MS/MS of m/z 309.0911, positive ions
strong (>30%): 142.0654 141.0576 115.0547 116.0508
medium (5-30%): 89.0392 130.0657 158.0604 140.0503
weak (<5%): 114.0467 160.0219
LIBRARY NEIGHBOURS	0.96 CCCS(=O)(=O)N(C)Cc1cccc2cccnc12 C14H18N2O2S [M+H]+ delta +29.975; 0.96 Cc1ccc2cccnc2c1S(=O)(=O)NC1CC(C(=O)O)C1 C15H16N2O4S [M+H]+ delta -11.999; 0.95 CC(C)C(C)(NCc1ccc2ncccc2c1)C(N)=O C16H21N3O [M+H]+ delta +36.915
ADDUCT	[M+H]+
CANDIDATE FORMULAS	C14H16N2O4S (+2.4 ppm), C11H15ClF2N4O2 (-4.3 ppm), C17H12F4O (+4.5 ppm), C9H16F4N2O3S (+6.6 ppm); 62 CHNOPSFCl formulas within 10 ppm
FORMULA	C14H16N2O4S
GROUPS	carboxylic acid, sulfonamide, benzene ring, pyridine
SMILES	Cc1ccc2cccnc2c1S(=O)(=O)N(C)CCC(=O)O
NAME	3-(N-methyl-7-methylquinoline-8-sulfonamido)propanoic acid
INSTRUMENT	Bruker timsTOF Pro 2
COLLISION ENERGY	60 eV
CCS	160.8
